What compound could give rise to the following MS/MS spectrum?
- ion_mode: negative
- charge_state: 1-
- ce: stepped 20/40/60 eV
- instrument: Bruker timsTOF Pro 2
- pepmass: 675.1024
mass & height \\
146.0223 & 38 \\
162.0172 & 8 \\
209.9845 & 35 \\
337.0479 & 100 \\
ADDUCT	[2M-H]-
NEUTRAL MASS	338.0548
PRECURSOR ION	C24H25F6N4O8S2-
FRAGMENTS	146.0223 C6H3F3N-
FORMULA	C12H13F3N2O4S
RDBE	6
GROUPS	carboxylic acid, sulfonamide, pyridine, piperidine, trifluoromethyl
SMILES	O=C(O)C1CCCCN1S(=O)(=O)c1cccnc1C(F)(F)F
